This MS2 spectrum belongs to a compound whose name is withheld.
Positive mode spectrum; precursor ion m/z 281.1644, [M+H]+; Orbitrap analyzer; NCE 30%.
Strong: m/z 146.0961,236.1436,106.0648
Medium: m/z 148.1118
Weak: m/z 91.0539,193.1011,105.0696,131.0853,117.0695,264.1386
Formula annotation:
C18H20N2O
Please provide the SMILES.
NC(C(=O)N1CCCc2ccccc2C1)c1ccccc1
